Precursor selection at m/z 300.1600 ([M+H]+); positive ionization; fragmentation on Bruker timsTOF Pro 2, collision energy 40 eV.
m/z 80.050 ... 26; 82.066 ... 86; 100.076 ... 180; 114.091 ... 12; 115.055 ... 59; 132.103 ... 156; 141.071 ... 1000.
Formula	C18H21NO3
Fragments	141.071 C11H9+; 132.103 C6H14NO2+; 100.076 C5H10NO+; 82.066 C5H8N+
Smiles	COC1CC(CO)N(C(=O)Cc2ccc3ccccc3c2)C1
